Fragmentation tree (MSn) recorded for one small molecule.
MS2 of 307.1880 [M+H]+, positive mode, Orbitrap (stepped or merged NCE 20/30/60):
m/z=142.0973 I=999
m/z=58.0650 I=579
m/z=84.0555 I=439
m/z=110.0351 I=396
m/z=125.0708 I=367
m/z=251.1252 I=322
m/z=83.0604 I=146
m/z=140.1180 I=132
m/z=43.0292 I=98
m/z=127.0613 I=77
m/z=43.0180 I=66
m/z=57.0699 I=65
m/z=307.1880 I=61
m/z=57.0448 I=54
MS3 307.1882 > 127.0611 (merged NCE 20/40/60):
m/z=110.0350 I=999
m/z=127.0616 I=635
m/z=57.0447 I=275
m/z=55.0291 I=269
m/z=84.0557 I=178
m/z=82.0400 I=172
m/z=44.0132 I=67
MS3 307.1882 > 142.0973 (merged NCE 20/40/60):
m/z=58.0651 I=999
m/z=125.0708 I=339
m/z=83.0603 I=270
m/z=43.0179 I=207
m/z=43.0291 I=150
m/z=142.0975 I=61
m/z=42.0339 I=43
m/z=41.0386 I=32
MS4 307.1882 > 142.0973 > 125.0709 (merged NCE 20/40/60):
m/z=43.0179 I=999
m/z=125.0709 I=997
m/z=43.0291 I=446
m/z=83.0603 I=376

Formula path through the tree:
C14H23N6O2+ -(C10H16N2O)-> C4H7N4O+
C14H23N6O2+ -(C8H11N3O)-> C6H12N3O+ -(H3N)-> C6H9N2O+
1. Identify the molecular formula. C14H22N6O2
2. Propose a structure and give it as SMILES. c1c(NC(=O)NC(C)(C)c2noc(C)n2)cnn1C(C)(C)C
3. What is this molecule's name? 1-(1-tert-butyl-1H-pyrazol-4-yl)-3-[2-(5-methyl-1,2,4-oxadiazol-3-yl)propan-2-yl]urea
